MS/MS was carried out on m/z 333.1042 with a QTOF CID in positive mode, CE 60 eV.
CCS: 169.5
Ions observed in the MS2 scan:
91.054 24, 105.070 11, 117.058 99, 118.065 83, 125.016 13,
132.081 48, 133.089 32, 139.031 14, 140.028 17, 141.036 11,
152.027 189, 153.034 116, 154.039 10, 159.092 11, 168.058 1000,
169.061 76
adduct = [M+H]+
formula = C14H21ClN2O3S
smiles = S(=O)(=O)(CCOC)N1CCN(c2c(C)cccc2Cl)CC1
